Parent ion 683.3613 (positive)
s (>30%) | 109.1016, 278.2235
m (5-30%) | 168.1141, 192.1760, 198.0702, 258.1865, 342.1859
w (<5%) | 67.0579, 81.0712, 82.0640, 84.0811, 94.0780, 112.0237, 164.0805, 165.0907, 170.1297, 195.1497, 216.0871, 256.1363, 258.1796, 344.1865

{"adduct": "[2M+H]+", "formula": "C16H27N3O3S", "diagnostic_ions": "84.0811 = tetrahydropyridinium (piperidine type)", "smiles": "O=C1NCCN1C1CCCN(S(=O)(=O)CC23CCC(CC2)C3)C1", "instrument": "Bruker timsTOF Pro 2", "collision_energy": "60 eV", "ccs": "261.9"}
